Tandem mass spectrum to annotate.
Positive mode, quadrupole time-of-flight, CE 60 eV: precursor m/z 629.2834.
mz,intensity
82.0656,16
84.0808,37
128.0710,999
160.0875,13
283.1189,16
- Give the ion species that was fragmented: [2M+H]+
- Exact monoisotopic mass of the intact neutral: 314.1379
- Precursor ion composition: C32H37N8O6+
- What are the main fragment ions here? 128.0710 C6H10NO2+, 84.0808 C5H10N+
- Elemental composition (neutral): C16H18N4O3
- SMILES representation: [nH]1ccc(-c2ccc(NC(=O)C3CCCN3C(=O)OC)cc2)n1
- State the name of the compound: methyl 2-{[4-(1H-pyrazol-3-yl)phenyl]carbamoyl}pyrrolidine-1-carboxylate
